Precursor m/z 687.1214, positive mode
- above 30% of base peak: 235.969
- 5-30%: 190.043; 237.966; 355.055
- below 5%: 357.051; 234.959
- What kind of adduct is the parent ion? [2M+Na]+
- Exact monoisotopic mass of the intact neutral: 332.0653
- Elemental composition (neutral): C16H16N2O2S2
- MS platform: Bruker timsTOF Pro 2
- Energy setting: 60 eV
- Collision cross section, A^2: 255.1
